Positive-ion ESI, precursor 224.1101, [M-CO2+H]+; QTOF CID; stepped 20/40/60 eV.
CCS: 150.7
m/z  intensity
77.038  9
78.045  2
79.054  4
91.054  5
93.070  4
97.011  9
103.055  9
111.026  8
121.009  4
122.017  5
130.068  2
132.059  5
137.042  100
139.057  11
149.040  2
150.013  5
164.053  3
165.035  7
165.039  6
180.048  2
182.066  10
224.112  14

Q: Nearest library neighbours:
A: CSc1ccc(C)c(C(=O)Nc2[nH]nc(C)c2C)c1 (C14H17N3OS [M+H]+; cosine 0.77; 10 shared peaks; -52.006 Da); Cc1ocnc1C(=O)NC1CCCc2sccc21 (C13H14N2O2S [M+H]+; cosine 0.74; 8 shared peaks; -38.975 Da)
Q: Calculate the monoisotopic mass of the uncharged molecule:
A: 267.0929
Q: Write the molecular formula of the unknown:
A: C13H17NO3S
Q: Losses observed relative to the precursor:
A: C3H6 (propene) to 182.066
Q: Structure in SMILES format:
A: Cc1ccc(C2C(C(=O)O)CC(=O)N2C(C)C)s1
